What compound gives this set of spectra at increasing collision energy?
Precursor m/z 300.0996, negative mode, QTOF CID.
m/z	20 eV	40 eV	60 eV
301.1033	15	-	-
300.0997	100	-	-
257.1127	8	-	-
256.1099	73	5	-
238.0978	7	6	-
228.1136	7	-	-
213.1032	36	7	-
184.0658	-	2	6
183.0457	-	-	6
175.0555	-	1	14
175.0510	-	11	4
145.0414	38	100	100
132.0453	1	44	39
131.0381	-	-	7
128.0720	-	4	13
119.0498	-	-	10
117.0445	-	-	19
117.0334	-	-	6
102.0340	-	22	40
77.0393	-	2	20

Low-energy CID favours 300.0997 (C15H14N3O4-), whereas high-energy CID favours 145.0414 (C8H5N2O-).
adduct	[M-H]-
formula	C15H15N3O4
smiles	O=C(O)C1CCCCN1C(=O)c1n[nH]c(=O)c2ccccc12
